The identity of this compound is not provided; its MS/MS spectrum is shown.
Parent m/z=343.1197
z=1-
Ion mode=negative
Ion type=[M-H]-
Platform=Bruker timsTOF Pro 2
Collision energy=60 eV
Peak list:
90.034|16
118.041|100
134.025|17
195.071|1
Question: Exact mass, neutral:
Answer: 344.1273
Question: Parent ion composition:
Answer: C20H15N4O2-
Question: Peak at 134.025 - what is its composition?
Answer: C7H4NO2-
Question: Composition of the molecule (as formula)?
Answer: C20H16N4O2
Question: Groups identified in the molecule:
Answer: amide, phenol, benzene ring
Question: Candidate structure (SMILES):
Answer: O=C(Nc1ccccc1O)c1ccc(Cn2nnc3ccccc32)cc1
